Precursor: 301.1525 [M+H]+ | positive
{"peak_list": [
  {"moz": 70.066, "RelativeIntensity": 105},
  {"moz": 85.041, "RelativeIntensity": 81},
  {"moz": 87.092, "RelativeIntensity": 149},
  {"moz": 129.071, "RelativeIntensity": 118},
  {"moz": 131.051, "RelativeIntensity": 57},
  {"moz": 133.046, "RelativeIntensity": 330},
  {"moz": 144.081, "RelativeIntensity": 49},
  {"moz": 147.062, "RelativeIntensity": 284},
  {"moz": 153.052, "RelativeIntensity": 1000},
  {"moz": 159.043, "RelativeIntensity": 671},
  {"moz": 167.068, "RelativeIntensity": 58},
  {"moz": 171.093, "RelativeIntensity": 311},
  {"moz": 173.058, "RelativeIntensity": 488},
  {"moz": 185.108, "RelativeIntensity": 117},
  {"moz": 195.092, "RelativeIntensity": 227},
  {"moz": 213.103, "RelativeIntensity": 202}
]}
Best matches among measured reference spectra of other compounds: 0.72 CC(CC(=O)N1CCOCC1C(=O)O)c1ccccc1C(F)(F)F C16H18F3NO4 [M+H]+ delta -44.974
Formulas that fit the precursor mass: C15H19F3N2O (+0.9 ppm), C17H23ClF2 (-1.4 ppm), C13H24F3O2P (-4.6 ppm); 29 CHNOPSFCl formulas within 10 ppm
What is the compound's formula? C15H19F3N2O
Key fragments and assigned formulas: 213.103 C13H13N2O+; 185.108 C12H13N2+; 173.058 C9H8F3+; 159.043 C8H6F3+; 87.092 C4H11N2+; 85.041 C3H5N2O+; 70.066 C4H8N+
Indicative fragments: 70.066 = pyrrolinium (proline/pyrrolidine immonium)
Suggested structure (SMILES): CC(CC(=O)N1CCC(N)C1)c1ccccc1C(F)(F)F
Which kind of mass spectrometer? Bruker timsTOF Pro 2
CE: 40 eV
Collision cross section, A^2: 161.3
